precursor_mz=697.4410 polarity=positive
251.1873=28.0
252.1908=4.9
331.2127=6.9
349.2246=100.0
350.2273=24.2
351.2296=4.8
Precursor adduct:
[2M+H]+
Mass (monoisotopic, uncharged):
348.2161
Neutral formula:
C18H28N4O3
What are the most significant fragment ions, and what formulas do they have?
349.2246 C18H29N4O3+; 331.2127 C18H27N4O2+; 251.1873 C13H23N4O+
Name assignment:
2-[1-(1-hydroxycyclobutanecarbonyl)piperidin-3-yl]-5-[methyl(propan-2-yl)amino]-2,3-dihydropyridazin-3-one
Annotated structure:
CC(C)N(C)c1cnn(C2CCCN(C(=O)C3(O)CCC3)C2)c(=O)c1
Instrument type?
Bruker timsTOF Pro 2
Which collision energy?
40 eV
CCS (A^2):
268.5
